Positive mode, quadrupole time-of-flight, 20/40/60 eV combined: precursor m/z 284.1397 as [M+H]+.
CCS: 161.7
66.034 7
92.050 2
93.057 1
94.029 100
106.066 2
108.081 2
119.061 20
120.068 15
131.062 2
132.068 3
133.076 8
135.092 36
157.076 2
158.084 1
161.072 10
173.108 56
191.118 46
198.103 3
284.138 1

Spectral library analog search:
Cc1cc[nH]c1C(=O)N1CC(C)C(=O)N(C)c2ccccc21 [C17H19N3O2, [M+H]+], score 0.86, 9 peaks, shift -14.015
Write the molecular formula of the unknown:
C16H17N3O2
Predicted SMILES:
CC1CN(C(=O)c2ccc[nH]2)c2ccccc2N(C)C1=O
